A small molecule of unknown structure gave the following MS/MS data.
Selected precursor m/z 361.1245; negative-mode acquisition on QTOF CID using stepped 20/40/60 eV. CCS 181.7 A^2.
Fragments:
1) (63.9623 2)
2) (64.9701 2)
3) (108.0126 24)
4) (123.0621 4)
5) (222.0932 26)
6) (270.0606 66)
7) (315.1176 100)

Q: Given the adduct [M+HCOO]-, what is the neutral mass? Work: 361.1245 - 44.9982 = 316.1263 Da.
Of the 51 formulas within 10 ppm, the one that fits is C14H21FN2O3S (+1.9 ppm, RDBE 5).
Breaking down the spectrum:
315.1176 C14H20FN2O3S-, loss of formic acid from the adduct (CH2O2)
270.0606 C12H13FNO3S-, loss of C3H9NO2
123.0621 C8H8F-, loss of C7H14N2O5S
108.0126 C2H6NO2S-, loss of C13H16FNO3
Give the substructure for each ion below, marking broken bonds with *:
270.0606 *S(=O)(=O)CCC(=O)NCCc1ccc(F)c(C)c1
123.0621 *Cc1ccc(F)c(C)c1
108.0126 *S(=O)(=O)N(C)C
Assigned: 3-(dimethylsulfamoyl)-N-[2-(4-fluoro-3-methylphenyl)ethyl]propanamide / C14H21FN2O3S / Cc1cc(CCNC(=O)CCS(=O)(=O)N(C)C)ccc1F
Be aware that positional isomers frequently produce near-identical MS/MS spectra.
